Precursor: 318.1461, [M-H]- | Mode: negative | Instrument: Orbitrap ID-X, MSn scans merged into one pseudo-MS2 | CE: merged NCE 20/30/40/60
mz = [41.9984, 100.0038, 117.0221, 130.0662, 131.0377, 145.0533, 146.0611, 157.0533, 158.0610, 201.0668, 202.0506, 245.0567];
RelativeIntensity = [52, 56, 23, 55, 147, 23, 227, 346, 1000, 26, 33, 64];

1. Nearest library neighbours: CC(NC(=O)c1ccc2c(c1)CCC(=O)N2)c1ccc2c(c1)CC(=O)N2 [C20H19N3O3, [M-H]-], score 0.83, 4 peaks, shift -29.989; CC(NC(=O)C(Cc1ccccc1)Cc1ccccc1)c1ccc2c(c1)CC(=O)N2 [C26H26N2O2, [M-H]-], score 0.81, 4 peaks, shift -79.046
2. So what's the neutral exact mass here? 319.1532
3. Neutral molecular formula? C16H21N3O4
4. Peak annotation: 158.0610 C10H8NO-, 157.0533 C10H7NO-, 146.0611 C9H8NO-
5. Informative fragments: 41.9984 = cyanate
6. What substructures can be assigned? carboxylic acid; phenol; urea; benzene ring; indole
7. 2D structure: CC(C)N(C)C(=O)NC(Cc1c[nH]c2ccc(O)cc12)C(=O)O
